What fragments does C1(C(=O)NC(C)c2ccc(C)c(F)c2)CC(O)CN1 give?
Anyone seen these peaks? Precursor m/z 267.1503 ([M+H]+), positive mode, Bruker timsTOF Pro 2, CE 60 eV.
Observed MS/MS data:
S, 30-100%	91.0547 [C7H7+]	115.0548 [C9H7+]
M, 5-30%	68.0497 [C4H6N+]	86.0603 [C4H8NO+]	109.0452 [C7H6F+]	117.0706	122.0529 [C8H7F+]	135.0609 [C9H8F+]	137.0766 [C9H10F+]
W, 0-5%	83.0294	89.0384 [C7H5+]	96.0375 [C6H5F+]	101.0387 [C8H5+]	102.0467 [C8H6+]	111.0611 [C7H8F+]	121.0449 [C8H6F+]	133.0451 [C9H6F+]
CCS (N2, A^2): 168.8
